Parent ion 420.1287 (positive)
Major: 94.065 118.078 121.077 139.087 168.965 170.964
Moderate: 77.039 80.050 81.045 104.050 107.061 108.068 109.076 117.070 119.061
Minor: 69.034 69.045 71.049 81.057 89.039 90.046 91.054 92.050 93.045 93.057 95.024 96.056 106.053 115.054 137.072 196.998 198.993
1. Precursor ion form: [M+H]+
2. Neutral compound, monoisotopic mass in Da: 419.1208
3. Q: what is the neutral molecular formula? C20H26BrN3O2
4. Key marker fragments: 77.039 = phenyl
5. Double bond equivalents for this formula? 9
6. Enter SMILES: CC(Cc1ccc(Br)cc1)NC(=O)C1CCOC1c1cnn(C(C)C)c1
7. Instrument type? Bruker timsTOF Pro 2
8. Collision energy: 60 eV
9. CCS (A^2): 185.8
